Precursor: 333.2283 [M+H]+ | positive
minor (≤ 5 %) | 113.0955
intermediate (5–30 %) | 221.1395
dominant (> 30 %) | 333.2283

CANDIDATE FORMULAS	C18H28N4O2 (-0.6 ppm), C18H36OS2 (+0.8 ppm), C17H32O6 (+3.4 ppm), C11H25FN10O (+4.0 ppm); 8 CHNOPSFCl formulas within 5 ppm
FORMULA	C18H28N4O2
PRECURSOR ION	C18H29N4O2+
SMILES	CN1CCN(c2cccc(C(=O)NCC3(C)CCCCO3)n2)CC1
INSTRUMENT	Orbitrap ID-X
COLLISION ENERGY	20% (normalized)
